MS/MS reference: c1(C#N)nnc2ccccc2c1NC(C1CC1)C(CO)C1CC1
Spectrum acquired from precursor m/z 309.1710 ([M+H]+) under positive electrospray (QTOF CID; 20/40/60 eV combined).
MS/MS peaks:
BIG PEAKS [above 30% of base peak] | 171.0670 [C9H7N4+]
MID-SIZE PEAKS [5-30%] | 77.0394 [C6H5+], 309.1717 [C18H21N4O+], 89.0392, 116.0500, 93.0705 [C7H9+], 79.0550 [C6H7+]
SMALL PEAKS [below 5%] | 91.0549 [C7H7+], 117.0466
Ion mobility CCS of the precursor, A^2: 174.3
